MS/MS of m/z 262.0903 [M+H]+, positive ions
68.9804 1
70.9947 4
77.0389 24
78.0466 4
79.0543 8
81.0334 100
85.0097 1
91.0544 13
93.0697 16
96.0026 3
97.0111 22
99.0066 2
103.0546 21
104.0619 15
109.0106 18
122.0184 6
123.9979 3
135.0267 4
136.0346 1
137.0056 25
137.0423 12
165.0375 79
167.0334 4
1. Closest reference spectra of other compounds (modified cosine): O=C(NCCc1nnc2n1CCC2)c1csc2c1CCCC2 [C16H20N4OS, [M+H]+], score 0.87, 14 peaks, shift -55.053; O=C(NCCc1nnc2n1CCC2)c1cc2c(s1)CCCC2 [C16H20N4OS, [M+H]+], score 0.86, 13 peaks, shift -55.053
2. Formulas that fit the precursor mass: C14H15NO2S (+2.6 ppm), C11H14ClF2N3 (-5.4 ppm), C8H18Cl2FN3O (+7.4 ppm); 20 CHNOPSFCl formulas within 10 ppm
3. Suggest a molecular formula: C14H15NO2S
4. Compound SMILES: O=C(NCc1ccco1)c1cc2c(s1)CCCC2
5. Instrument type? Bruker timsTOF Pro 2
6. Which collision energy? 60 eV
7. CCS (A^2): 158.8
